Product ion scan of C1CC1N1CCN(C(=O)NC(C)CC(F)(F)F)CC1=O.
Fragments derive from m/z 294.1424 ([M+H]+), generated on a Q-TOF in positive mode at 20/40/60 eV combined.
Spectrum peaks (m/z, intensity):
70.066 5 C4H8N+
82.066 4 C5H8N+
83.061 2 C4H7N2+
84.069 5 C4H8N2+
84.081 20 C5H10N+
96.081 5 C6H10N+
111.092 3 C6H11N2+
113.108 100 C6H13N2+
139.087 46 C7H11N2O+
141.103 9 C7H13N2O+
266.148 4 C11H19F3N3O+
294.143 6 C12H19F3N3O2+
Collision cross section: 159.6
